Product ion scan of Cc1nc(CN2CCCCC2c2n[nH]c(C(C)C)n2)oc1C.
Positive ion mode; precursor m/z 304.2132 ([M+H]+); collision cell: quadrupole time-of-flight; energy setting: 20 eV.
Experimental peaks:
84.0813 3 <C5H10N+>
110.0607 3 <C6H8NO+>
112.0877 2 <C5H10N3+>
193.1341 100 <C11H17N2O+>
195.1607 6 <C10H19N4+>
207.1610 87 <C11H19N4+>
304.2139 53 <C16H26N5O+>
CCS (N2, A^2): 175.3
